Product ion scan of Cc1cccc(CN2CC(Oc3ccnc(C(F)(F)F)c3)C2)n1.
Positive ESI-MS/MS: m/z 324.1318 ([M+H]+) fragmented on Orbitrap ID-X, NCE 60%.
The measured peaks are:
Major [30-100%] at m/z 79.0538,94.0647 [C6H8N+],106.0647 [C7H8N+],107.0725 [C7H9N+],124.0752.
Moderate [5-30%] at m/z 68.0491 [C4H6N+],77.0382 [C6H5+],95.0487,132.0803 [C9H10N+],134.0959 [C9H12N+],135.0912 [C8H11N2+],182.0409 [C9H6F2NO+].
